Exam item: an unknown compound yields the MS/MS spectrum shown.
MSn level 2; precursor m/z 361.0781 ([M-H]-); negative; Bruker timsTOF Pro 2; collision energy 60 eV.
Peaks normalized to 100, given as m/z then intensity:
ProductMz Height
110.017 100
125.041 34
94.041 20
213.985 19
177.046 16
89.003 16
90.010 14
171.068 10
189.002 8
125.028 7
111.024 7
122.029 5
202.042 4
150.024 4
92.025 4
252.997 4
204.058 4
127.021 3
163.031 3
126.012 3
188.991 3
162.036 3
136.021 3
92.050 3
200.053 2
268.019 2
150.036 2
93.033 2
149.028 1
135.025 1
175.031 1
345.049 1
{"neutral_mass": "362.0849", "fragments": "125.041 C7H6FO-; 94.041 C4H4N3-; 89.003 C6HO-", "formula": "C16H15FN4O3S", "rdbe": "11", "smiles": "COc1cc(S(=O)(=O)Nc2ccnn2Cc2ccccn2)ccc1F"}
